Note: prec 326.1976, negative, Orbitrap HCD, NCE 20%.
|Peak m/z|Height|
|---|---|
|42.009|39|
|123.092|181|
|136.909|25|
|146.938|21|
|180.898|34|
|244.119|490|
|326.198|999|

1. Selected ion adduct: [M-H]-
2. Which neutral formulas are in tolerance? C13H25F4N5 (+0.8 ppm), C17H29NO5 (+0.9 ppm), C15H31F2NO2S (+1.6 ppm), C18H25N5O (-3.2 ppm), C10H27ClFN9 (-4.0 ppm); 10 CHNOPSFCl formulas within 5 ppm
3. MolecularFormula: C18H25N5O
4. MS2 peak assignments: 244.119 C12H14N5O-
5. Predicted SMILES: O=C(CCCc1ccccc1)NCc1nnnn1C1CCCCC1
